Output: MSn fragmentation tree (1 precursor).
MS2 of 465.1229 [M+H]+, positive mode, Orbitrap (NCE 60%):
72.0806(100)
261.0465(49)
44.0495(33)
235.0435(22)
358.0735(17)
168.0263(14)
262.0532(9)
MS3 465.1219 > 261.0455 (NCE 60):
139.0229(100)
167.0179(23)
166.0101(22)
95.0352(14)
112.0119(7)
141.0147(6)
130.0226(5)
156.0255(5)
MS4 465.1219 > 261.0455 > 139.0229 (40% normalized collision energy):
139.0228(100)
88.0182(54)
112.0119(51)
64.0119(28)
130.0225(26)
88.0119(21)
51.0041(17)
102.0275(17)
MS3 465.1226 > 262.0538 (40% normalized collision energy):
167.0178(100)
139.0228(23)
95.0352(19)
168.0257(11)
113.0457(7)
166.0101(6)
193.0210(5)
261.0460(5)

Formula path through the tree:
C18H19ClF5N6O+ -(C7H13ClF3N)-> C11H6F2N5O+
Composition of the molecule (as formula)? C18H18ClF5N6O
What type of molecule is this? Organoheterocyclic compounds > Diazines > Pyrimidines and pyrimidine derivatives
Resolved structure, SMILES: CNCCCOc1cc(F)c(-c2c(Cl)nc3ncnn3c2NC(C)C(F)(F)F)c(F)c1
Identify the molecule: Cevipabulin
